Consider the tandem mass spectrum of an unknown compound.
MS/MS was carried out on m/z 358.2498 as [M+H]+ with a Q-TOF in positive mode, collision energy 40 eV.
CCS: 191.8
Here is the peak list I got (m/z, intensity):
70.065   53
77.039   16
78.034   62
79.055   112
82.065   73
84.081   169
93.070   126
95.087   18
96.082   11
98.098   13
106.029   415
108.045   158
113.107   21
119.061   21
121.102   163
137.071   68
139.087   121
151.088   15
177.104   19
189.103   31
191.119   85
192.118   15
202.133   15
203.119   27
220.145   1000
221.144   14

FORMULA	C21H31N3O2
SMILES	CN(CC1CCN(C(=O)CCCC2CCCC2)C1)C(=O)c1cccnc1
